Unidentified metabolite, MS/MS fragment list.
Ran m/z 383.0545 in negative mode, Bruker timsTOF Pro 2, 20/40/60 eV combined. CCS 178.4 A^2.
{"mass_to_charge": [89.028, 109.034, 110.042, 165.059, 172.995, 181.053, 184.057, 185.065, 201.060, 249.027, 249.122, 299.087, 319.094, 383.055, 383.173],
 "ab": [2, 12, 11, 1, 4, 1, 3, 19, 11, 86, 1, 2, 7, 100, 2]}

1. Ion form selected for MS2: [M-H]-
2. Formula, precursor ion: C16H16FN2O4S2-
3. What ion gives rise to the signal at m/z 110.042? C6H5FN-
4. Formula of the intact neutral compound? C16H17FN2O4S2
5. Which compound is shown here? N-(3-fluorophenyl)-4-(pyrrolidine-1-sulfonyl)benzene-1-sulfonamide
6. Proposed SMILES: c1cc(S(=O)(=O)N2CCCC2)ccc1S(=O)(=O)Nc1cccc(F)c1
